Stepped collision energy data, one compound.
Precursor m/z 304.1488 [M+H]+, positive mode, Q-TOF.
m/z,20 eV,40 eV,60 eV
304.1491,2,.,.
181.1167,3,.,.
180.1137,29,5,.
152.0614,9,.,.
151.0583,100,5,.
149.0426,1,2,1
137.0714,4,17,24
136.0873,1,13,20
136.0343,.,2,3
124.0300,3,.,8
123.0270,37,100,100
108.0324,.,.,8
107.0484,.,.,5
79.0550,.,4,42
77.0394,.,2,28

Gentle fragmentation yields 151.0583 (C9H11S+) as the main ion, while stronger fragmentation makes 123.0270 (C7H7S+) the main ion.
State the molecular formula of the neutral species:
C16H21N3OS
Structure, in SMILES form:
Cc1ccc(SCCNC(=O)c2cc(CCC)n[nH]2)cc1
